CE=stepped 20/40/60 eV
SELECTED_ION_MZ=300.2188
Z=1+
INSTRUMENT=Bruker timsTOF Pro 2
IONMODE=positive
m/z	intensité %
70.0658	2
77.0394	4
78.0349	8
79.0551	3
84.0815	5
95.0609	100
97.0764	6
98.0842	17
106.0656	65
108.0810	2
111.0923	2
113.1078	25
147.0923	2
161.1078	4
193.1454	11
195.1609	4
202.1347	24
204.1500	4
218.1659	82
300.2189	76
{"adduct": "[M+H]+", "neutral_mass": "299.2110", "precursor_ion": "C17H26N5+", "fragments": "218.1659 C13H20N3+; 202.1347 C12H16N3+; 193.1454 C10H17N4+; 113.1078 C6H13N2+; 106.0656 C7H8N+; 98.0842 C5H10N2+; 95.0609 C5H7N2+; 78.0349 C5H4N+", "formula": "C17H25N5", "rdbe": "8", "groups": "tertiary amine, pyridine, piperazine, imidazole", "smiles": "Cn1ccnc1CN1CCN(C(C)c2cccnc2)CC1C", "name": "2-methyl-1-[(1-methyl-1H-imidazol-2-yl)methyl]-4-[1-(pyridin-3-yl)ethyl]piperazine"}
